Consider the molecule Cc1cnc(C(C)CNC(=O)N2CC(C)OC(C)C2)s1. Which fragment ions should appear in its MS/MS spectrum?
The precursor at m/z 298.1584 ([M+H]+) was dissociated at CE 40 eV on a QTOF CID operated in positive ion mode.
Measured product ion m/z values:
mz,Relative intensity,assignment
183.0590,557,C8H11N2OS+
140.0531,1000,C7H10NS+
127.0453,152,C6H9NS+
126.0379,46,C6H8NS+
116.1075,56,C6H14NO+
112.0219,88,C5H6NS+
98.0970,48,C6H12N+
84.0448,27,C4H6NO+
73.0113,62,
